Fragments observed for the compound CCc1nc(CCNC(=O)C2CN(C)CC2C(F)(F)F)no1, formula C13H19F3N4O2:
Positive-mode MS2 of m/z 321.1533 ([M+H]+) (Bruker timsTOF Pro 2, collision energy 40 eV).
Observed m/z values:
86.0720|4, 98.0716|3, 109.0265|4, 112.0560|5, 125.0714|6, 132.0626|2, 137.0214|12, 142.0982|3, 150.0532|5, 152.0689|100, 160.0574|3, 180.0636|21
Collision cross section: 169.1
